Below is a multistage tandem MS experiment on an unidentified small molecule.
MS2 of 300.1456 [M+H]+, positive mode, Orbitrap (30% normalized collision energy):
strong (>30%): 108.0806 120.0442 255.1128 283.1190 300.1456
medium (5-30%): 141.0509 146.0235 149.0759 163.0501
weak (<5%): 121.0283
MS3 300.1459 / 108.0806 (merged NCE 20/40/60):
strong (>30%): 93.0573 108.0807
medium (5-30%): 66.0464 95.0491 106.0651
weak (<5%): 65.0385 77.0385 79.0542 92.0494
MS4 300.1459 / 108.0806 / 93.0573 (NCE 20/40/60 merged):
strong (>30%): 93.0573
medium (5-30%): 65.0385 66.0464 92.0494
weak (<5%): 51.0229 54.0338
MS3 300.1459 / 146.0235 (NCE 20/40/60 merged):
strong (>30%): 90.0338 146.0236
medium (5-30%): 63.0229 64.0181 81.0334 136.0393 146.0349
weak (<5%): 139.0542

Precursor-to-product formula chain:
C15H18N5O2+, minus C7H14N4 gives C8H4NO2+
Molecular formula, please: C15H17N5O2. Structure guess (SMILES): Cn1nnc2c1CC(C(=O)Nc1ccc(C(N)=O)cc1)CC2.
